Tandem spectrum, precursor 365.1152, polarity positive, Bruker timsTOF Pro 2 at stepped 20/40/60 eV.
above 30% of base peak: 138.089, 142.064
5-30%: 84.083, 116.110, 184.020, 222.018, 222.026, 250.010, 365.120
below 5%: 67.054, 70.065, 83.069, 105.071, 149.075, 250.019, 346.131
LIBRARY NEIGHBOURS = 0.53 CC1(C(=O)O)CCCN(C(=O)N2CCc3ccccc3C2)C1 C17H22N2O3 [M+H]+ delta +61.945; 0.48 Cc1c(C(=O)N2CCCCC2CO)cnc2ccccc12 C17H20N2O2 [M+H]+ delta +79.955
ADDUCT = [M+Na]+
FORMULA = C15H22N2O5S
DIAGNOSTIC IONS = 84.083 = tetrahydropyridinium (piperidine type)
SMILES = COC1CCN(S(=O)(=O)NC(Cc2ccccc2)C(=O)O)CC1
